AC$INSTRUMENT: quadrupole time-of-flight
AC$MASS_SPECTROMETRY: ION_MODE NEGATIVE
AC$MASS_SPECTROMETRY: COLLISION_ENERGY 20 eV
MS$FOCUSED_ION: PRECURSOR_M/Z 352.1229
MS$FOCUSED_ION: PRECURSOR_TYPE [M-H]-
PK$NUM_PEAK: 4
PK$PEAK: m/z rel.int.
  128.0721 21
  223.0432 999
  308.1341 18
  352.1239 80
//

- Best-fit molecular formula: C17H23NO5S
- Structure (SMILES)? O=C(O)C1CCCCN1C(=O)CS(=O)(=O)CCCc1ccccc1
